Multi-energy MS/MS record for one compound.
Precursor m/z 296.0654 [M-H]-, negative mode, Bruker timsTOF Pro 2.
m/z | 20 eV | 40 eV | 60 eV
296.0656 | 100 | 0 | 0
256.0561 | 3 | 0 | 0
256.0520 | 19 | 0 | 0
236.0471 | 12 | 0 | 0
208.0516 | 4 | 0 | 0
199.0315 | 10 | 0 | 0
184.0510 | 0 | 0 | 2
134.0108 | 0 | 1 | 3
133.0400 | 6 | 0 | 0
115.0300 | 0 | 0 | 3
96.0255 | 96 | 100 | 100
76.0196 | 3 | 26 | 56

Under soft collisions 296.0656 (C13H9F3N3O2-) leads; under hard collisions 96.0255 (C5H3FN-) leads.
Formula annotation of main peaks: 256.0520 C13H7FN3O2-, 236.0471 C13H6N3O2-, 199.0315 C11H4FN2O-, 96.0255 C5H3FN-, 76.0196 C5H2N-
Elemental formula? C13H10F3N3O2
Compound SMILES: O=C(Nc1cccc(OCC(F)F)n1)c1ccncc1F
Any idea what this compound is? N-[6-(2,2-difluoroethoxy)pyridin-2-yl]-3-fluoropyridine-4-carboxamide
